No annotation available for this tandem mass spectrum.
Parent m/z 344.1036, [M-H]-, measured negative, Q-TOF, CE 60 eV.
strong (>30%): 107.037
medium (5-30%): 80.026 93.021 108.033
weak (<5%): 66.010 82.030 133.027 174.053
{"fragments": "133.027 C4HN6-, 107.037 C4H3N4-, 93.021 C3HN4-, 80.026 C3H2N3-", "formula": "C15H16ClN7O", "groups": "amide, benzene ring, aryl chloride", "smiles": "Cc1nc(C(=O)NC(C)(C)c2cccc(Cl)c2)nn1-c1nnc[nH]1"}
